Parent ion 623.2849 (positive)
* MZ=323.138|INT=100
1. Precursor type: [2M+Na]+
2. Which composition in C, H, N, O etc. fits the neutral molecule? C17H20N2O3
3. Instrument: Bruker timsTOF Pro 2
4. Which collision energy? 40 eV
5. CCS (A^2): 225.3
